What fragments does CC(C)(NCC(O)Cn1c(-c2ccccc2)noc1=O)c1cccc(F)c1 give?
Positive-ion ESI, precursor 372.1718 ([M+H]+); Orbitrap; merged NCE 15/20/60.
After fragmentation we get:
dominant [above 30% of base peak]: 109.0445 [C7H6F+] / 137.0758 [C9H10F+] / 236.1031 [C11H14N3O3+]
intermediate [5-30%]: 56.0492 [C3H6N+] / 131.0601 [C8H7N2+]
minor [below 5%]: 95.0488 [C6H7O+] / 118.0648 [C8H8N+] / 219.0767 [C11H11N2O3+]
